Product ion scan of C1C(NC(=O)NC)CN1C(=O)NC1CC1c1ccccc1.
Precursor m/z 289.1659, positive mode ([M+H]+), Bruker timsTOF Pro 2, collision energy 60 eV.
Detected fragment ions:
MAJOR [above 30% of base peak]	115.0554 [C9H7+],91.0550 [C7H7+]
MODERATE [5-30%]	156.0784 [C6H10N3O2+],117.0706 [C9H9+],113.0716 [C5H9N2O+],99.0560 [C4H7N2O+]
MINOR [below 5%]	130.0987 [C5H12N3O+],119.0736 [C8H9N+],89.0390 [C7H5+]
CCS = 170.9
